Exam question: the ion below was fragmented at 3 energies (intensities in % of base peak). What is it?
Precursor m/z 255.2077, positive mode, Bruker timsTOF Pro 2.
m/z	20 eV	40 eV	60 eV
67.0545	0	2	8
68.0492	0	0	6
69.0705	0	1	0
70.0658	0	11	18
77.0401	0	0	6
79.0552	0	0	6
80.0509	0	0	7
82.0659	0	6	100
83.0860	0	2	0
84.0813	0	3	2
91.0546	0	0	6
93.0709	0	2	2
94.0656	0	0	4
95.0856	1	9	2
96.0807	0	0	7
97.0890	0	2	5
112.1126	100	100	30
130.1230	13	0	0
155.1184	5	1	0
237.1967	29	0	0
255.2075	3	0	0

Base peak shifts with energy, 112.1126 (C7H14N+) first, then 82.0659 (C5H8N+) at the top of the ramp.
{"adduct": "[M+H]+", "fragments": "237.1967 C14H25N2O+, 130.1230 C7H16NO+, 112.1126 C7H14N+, 82.0659 C5H8N+, 70.0658 C4H8N+", "formula": "C14H26N2O2", "name": "3-cyclopropyl-1-(2,2-dimethylcyclobutyl)-3-(2-hydroxy-2-methylpropyl)urea", "smiles": "CC(C)(O)CN(C(=O)NC1CCC1(C)C)C1CC1"}
